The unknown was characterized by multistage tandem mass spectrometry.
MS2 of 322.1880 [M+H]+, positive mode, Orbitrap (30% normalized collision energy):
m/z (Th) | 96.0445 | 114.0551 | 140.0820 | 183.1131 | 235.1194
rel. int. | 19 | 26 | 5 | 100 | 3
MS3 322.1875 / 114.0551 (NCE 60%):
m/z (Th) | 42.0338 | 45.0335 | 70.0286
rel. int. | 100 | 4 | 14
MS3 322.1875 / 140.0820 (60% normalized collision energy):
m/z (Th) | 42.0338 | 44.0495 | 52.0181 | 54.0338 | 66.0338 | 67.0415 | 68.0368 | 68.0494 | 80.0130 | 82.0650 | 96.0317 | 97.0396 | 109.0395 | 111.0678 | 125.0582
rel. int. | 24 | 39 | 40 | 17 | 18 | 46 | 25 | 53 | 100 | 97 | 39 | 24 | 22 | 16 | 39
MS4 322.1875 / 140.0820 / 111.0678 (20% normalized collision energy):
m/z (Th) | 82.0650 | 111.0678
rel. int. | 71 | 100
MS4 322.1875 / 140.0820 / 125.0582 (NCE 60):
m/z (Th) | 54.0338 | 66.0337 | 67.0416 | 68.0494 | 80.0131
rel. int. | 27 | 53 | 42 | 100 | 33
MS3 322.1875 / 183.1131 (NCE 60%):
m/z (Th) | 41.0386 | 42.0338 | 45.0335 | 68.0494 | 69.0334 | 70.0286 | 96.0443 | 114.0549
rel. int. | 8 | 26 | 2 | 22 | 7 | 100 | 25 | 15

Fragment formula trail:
C15H24N5O3+, minus C10H16N4O gives C5H8NO2+
C15H24N5O3+, minus C9H14N2O2 gives C6H10N3O+, minus HN2 gives C6H9NO+
C15H24N5O3+, minus C9H14N2O2 gives C6H10N3O+, minus CH3 gives C5H7N3O+
C15H24N5O3+, minus C6H9N3O gives C9H15N2O2+
{"formula": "C15H23N5O3", "smiles": "C1CN(C(=O)N2CCOCC2)CC1Oc1ccc(N(C)C)nn1"}
